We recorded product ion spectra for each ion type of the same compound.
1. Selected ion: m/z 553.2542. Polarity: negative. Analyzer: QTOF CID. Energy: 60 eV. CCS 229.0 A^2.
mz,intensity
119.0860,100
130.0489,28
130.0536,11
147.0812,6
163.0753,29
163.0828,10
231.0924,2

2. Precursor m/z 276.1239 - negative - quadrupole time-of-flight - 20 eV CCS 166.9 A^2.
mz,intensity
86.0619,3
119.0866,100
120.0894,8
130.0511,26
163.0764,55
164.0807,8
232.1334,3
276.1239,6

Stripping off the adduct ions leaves 277.1307 from 553.2542 as [2M-H]-, 277.1312 from 276.1239 as [M-H]-.
Suggest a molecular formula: C15H19NO4. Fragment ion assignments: from the [M-H]- precursor, 130.0511 C5H8NO3-, 119.0866 C9H11-. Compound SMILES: CCC(C(=O)N1CCOCC1C(=O)O)c1ccccc1.
